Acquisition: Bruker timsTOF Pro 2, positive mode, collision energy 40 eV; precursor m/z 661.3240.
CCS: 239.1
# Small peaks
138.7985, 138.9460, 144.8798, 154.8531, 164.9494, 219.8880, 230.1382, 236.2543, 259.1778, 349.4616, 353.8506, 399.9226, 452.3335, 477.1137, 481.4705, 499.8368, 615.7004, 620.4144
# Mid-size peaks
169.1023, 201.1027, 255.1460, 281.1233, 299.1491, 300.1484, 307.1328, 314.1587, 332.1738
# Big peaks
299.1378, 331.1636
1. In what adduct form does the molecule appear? [2M+H]+
2. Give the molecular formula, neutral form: C18H22N2O4
3. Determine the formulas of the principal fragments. 331.1636 C18H23N2O4+; 299.1378 C17H19N2O3+; 201.1027 C12H13N2O+
4. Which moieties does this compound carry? carboxylic acid, methoxy, benzene ring, pyrazole
5. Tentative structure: COCc1cccc(Cn2cc(C3OCCCC3C(=O)O)cn2)c1
